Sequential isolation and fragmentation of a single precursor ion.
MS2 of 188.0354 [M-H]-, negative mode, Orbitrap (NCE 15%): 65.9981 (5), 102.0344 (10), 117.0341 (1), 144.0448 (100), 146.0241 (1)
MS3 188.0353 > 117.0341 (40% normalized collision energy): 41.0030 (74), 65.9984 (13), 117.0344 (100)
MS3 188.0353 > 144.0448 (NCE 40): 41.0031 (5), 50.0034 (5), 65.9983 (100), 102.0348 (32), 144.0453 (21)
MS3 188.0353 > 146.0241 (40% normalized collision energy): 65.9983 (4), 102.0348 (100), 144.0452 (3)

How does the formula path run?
C10H6NO3- -(CO2)-> C9H6NO-
C10H6NO3- -(C2H2O)-> C8H4NO2-
formula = C10H7NO3
smiles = O=C(O)c1cnoc1-c1ccccc1
